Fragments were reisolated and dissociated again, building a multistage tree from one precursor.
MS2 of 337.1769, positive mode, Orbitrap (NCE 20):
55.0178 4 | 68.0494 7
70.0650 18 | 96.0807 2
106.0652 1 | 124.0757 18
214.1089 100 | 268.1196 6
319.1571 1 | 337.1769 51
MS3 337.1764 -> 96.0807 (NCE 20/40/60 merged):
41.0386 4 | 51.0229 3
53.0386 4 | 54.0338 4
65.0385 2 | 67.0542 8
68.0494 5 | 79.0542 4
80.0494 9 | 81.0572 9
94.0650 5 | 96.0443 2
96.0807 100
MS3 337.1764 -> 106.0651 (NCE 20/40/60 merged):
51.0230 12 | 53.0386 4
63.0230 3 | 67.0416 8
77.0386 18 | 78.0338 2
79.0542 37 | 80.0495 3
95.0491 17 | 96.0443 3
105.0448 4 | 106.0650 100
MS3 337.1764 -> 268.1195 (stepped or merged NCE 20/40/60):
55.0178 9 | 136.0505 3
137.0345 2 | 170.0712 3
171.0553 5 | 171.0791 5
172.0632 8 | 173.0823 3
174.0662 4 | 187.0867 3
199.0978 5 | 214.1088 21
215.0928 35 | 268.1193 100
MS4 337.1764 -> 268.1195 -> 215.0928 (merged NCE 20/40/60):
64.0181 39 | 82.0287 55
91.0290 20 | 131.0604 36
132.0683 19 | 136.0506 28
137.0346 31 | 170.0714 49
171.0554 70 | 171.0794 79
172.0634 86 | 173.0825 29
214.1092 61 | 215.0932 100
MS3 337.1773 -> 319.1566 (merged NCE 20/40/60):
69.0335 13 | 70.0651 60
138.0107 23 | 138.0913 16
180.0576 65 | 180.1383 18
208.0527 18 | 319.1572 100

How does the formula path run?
C18H21N6O+ -(C12H11N5O)-> C6H10N+
C18H21N6O+ -(C4H7N)-> C14H14N5O+ -(C3H3N)-> C11H11N4O+
Precursor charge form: [M+H]+
Suggest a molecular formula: C18H20N6O
Assigned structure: Cc1cc(C)n(-c2ccc(-c3noc(C4CC45CCNC5)n3)cn2)n1
